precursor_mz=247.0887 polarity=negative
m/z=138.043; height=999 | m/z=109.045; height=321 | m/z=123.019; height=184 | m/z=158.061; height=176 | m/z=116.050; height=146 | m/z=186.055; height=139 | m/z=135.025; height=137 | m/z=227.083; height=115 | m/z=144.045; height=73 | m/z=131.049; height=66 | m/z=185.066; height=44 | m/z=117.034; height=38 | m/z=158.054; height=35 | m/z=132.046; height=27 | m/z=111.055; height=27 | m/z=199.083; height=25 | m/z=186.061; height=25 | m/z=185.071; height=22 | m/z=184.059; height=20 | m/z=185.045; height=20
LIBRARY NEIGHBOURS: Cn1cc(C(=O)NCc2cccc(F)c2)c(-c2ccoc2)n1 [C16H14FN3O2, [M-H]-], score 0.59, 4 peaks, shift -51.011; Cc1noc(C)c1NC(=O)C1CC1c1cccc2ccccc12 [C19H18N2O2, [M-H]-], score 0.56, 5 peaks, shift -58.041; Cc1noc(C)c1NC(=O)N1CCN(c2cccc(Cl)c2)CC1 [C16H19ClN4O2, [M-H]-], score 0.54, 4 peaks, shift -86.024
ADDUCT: [M-H]-
FORMULA: C13H13FN2O2
FRAGMENTS: 138.043 C6H6N2O2-; 135.025 C8H4FO-; 123.019 C5H3N2O2-; 116.050 C8H6N-; 109.045 C7H6F-
SMILES: Cc1onc(C)c1NC(=O)Cc1ccccc1F
INSTRUMENT: Bruker timsTOF Pro 2
COLLISION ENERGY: 20 eV
CCS: 177.8
